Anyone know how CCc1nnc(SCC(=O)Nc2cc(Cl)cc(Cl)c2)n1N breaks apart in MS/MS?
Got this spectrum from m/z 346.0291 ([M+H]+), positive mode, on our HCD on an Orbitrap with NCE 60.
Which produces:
44.979 34 [CHS+], 56.049 463, 59.990 45 [CH2NS+], 69.044 61, 71.060 49, 83.060 1000, 98.006 69, 113.082 48 [C4H9N4+], 127.019 35 [C4H5N3S+], 128.027 29 [C4H6N3S+], 138.010 27 [C7H5ClN+], 139.018 52, 144.046 145 [C4H8N4S+], 145.054 194 [C4H9N4S+], 157.054 191 [C5H9N4S+], 167.013 80, 171.971 35 [C7H4Cl2N+], 173.987 191 [C7H6Cl2N+], 185.049 82 [C6H9N4OS+], 199.966 63 [C8H4Cl2NO+]
